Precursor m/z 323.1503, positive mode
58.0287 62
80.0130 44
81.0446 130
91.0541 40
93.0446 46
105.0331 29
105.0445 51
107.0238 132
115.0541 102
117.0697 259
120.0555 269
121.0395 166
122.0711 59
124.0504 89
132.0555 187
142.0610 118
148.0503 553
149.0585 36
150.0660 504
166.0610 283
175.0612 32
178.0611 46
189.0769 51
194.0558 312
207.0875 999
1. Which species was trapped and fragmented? [M+H]+
2. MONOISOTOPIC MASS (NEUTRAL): 322.1430
3. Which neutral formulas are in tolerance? C18H18N4O2 (+0.1 ppm), C12H23ClF4N2O (-1.5 ppm), C18H26OS2 (+1.6 ppm), C15H24F2O3S (+5.0 ppm); 22 CHNOPSFCl formulas within 5 ppm
4. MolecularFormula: C18H18N4O2
5. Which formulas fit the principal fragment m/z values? 207.0875 C9H11N4O2+, 150.0660 C7H8N3O+, 148.0503 C7H6N3O+, 120.0555 C6H6N3+, 117.0697 C9H9+
6. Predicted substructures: amide; benzene ring; pyridine; imidazole
7. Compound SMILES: CN(C(=O)c1cc(=O)[nH]c2ncn(C)c12)C1Cc2ccccc2C1
8. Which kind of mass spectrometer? Orbitrap ID-X
9. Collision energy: NCE 60%
